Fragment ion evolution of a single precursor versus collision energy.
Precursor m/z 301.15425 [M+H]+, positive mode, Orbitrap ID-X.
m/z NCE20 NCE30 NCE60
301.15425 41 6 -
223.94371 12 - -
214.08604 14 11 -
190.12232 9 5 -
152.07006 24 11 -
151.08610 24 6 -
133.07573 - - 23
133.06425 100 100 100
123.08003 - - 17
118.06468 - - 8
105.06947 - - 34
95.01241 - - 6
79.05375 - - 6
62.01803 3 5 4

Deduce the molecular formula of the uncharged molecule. C17H20N2O3
Structure, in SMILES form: Cc1ccc(C(=O)NCCCNC(=O)c2ccco2)cc1C
